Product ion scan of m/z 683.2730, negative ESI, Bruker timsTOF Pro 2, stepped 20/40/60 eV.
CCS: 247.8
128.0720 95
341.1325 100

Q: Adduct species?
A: [2M-H]-
Q: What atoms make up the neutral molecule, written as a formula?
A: C16H20F2N2O4
Q: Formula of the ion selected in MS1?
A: C32H39F4N4O8-
Q: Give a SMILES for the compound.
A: O=C(NC(C)c1cccc(OC(F)F)c1)N1CCCC(C(=O)O)C1
Q: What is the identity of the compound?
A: (3R)-1-({1-[3-(difluoromethoxy)phenyl]ethyl}carbamoyl)piperidine-3-carboxylic acid
